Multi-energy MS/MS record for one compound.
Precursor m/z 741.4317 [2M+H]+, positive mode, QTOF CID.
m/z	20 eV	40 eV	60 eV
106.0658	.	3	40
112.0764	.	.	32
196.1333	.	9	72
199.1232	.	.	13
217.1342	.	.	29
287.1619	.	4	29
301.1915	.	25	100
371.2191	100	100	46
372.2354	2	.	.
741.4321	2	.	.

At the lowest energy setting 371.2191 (C19H27N6O2+) is the base peak; at the highest, 301.1915 (C18H25N2O2+) is.
formula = C19H26N6O2
smiles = CC(C)(C)C(=O)N1CCC(C(=O)Nc2ccc(Cc3nnn[nH]3)cc2)CC1
